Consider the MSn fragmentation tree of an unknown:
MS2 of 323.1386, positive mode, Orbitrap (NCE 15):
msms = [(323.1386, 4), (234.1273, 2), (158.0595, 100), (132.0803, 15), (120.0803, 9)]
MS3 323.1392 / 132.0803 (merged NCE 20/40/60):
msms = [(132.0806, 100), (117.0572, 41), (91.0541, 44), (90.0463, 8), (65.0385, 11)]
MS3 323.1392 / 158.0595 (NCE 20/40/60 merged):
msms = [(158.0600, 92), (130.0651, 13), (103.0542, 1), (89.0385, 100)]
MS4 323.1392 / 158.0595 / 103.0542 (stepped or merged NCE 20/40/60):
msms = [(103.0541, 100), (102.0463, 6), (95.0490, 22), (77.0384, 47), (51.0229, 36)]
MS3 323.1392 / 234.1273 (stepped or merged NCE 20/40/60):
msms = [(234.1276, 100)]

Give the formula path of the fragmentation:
C19H19N2O3+, minus C10H9NO3 gives C9H10N+
C19H19N2O3+, minus C9H11NO2 gives C10H8NO+, minus C2HNO gives C8H7+
Question: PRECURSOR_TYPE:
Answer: [M+H]+
Question: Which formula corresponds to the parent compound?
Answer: C19H18N2O3
Question: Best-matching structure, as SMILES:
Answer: c1c(C(=O)NC(Cc2ccccc2)C(=O)O)n(C)c2ccccc12
Question: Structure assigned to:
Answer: EiM08-36801
